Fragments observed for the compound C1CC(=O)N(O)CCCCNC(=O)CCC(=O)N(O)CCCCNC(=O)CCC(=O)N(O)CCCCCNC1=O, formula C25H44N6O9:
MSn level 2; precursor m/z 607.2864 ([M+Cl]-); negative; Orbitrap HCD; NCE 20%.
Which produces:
571.3079; 100 C25H43N6O9-
385.2070; 97
371.1915; 53
185.0928; 45
199.1083; 22
203.1030; 13
217.1190; 10
167.0824; 10
98.0248; 7
181.0981; 5
